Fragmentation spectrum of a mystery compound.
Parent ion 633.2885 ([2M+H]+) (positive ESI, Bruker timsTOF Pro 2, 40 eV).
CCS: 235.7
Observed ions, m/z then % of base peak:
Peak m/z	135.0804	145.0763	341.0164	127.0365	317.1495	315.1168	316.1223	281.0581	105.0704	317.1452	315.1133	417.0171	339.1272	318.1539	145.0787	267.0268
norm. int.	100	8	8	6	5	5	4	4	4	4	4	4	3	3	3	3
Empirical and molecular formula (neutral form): C15H19F3N2O2. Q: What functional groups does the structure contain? lactam; methoxy; secondary amine; benzene ring; trifluoromethyl. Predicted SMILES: COc1cc(CNC2CCN(CC(F)(F)F)C2=O)ccc1C. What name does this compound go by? 3-{[(3-methoxy-4-methylphenyl)methyl]amino}-1-(2,2,2-trifluoroethyl)pyrrolidin-2-one.
